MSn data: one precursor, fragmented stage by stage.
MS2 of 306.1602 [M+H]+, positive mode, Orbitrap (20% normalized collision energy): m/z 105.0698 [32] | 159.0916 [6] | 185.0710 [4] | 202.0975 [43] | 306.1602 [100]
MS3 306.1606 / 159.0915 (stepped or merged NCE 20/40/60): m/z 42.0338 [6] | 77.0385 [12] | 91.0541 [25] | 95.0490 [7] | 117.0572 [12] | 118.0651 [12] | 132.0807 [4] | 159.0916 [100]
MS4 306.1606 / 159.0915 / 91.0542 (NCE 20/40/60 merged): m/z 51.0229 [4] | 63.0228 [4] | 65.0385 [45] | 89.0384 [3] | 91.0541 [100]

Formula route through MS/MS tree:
C19H20N3O+, minus C9H9NO gives C10H11N2+, minus C3H4N2 gives C7H7+
Identify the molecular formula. C19H19N3O
SMILES: Cc1cc(C(=O)NC(C)c2ccccc2)n(-c2ccccc2)n1
